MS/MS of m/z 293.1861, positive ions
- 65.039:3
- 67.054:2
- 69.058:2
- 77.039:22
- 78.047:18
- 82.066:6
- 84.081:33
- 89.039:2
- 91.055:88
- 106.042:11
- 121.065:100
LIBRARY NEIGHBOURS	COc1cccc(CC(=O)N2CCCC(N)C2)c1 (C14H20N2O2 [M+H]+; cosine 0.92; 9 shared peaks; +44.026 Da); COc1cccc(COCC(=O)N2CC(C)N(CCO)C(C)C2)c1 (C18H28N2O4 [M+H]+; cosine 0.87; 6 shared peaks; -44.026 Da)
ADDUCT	[M+H]+
NEUTRAL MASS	292.1787
FORMULA	C16H24N2O3
FRAGMENTS	121.065 C8H9O+, 91.055 C7H7+, 84.081 C5H10N+
DIAGNOSTIC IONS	91.055 = benzyl/tropylium; 84.081 = tetrahydropyridinium (piperidine type); 77.039 = phenyl
SMILES	N1CCC(OCC(=O)N(C)Cc2cccc(OC)c2)CC1
INSTRUMENT	Bruker timsTOF Pro 2
COLLISION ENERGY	60 eV
CCS	172.6
